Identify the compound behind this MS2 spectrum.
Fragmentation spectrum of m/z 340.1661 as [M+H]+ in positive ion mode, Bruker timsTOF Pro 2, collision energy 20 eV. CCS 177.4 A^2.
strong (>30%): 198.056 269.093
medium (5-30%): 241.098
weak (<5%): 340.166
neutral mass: 339.1583
precursor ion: C19H22N3O3+
fragments: 269.093 C15H13N2O3+; 241.098 C14H13N2O2+; 198.056 C12H8NO2+
neutral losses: C4H9N (pyrrolidine) to 269.093
formula: C19H21N3O3
rdbe: 11
groups: amide, benzene ring, pyridine, pyrrolidine
name: N-methyl-N-[2-oxo-2-(pyrrolidin-1-yl)ethyl]-2-(pyridin-3-yloxy)benzamide
smiles: c1ccncc1Oc1ccccc1C(=O)N(C)CC(=O)N1CCCC1
